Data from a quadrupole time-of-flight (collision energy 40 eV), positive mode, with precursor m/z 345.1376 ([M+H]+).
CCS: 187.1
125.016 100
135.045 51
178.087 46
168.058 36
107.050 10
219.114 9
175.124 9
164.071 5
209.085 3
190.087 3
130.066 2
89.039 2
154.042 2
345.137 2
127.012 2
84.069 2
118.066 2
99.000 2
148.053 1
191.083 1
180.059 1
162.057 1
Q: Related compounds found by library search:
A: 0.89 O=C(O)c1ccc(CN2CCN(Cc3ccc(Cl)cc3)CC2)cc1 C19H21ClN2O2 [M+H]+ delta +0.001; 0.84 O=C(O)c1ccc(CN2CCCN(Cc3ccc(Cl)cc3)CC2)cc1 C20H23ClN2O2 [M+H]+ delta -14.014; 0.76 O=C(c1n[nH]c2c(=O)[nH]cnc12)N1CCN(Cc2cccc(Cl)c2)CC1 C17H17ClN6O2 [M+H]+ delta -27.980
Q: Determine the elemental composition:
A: C19H21ClN2O2
Q: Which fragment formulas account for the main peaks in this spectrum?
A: 178.087 C10H12NO2+, 135.045 C8H7O2+, 125.016 C7H6Cl+
Q: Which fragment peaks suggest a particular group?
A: 125.016 = chlorobenzyl
Q: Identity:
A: 4-({4-[(2-chlorophenyl)methyl]piperazin-1-yl}methyl)benzoic acid
Q: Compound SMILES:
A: N1(Cc2ccccc2Cl)CCN(Cc2ccc(C(=O)O)cc2)CC1
